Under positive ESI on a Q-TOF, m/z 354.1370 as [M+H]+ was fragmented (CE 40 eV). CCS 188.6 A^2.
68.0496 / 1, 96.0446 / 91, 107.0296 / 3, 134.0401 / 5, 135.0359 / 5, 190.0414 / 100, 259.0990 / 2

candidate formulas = C18H16FN5O2 (+2.6 ppm), C10H20FN7O4S (+4.5 ppm), C15H20FN5O2S (-6.9 ppm), C10H23F3N3O5P (-8.5 ppm); 70 CHNOPSFCl formulas within 10 ppm
formula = C18H16FN5O2
smiles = O=C(c1cnn(-c2ccc(F)cc2)n1)N1CCC(Oc2cccnc2)C1
